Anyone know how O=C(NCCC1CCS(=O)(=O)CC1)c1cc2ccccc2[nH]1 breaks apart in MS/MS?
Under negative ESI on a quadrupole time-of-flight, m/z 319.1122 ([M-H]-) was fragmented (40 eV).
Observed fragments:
-----
{63.963, 3}
{116.050, 100}
{159.056, 11}
{227.119, 4}
{253.135, 6}
{255.152, 11}
{319.111, 3}
-----
Ion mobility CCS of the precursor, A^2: 179.6
